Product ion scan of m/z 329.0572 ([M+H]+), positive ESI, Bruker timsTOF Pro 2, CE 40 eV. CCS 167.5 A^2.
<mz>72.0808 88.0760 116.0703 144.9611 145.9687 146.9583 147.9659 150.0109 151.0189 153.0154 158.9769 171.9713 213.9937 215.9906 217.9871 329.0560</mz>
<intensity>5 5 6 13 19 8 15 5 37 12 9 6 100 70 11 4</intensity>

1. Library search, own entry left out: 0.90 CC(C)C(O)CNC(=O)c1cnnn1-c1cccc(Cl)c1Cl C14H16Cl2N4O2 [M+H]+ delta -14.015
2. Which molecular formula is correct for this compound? C13H14Cl2N4O2
3. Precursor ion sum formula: C13H15Cl2N4O2+
4. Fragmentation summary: 213.9937 C8H6Cl2N3+, 145.9687 C6H4Cl2+, 144.9611 C6H3Cl2+
5. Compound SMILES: CC(CO)N(C)C(=O)c1cnnn1-c1cccc(Cl)c1Cl
6. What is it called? 1-(2,3-dichlorophenyl)-N-[(2S)-1-hydroxypropan-2-yl]-N-methyl-1H-1,2,3-triazole-5-carboxamide
